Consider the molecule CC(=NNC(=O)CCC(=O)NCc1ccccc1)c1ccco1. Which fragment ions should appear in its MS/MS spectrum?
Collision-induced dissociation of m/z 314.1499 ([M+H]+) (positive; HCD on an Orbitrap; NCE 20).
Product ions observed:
x=81.033 y=3 | x=91.054 y=28 C7H7+ | x=108.044 y=7 C6H6NO+ | x=125.071 y=36 C6H9N2O+ | x=190.086 y=61 C11H12NO2+ | x=207.077 y=100 C10H11N2O3+ | x=314.150 y=4 C17H20N3O3+
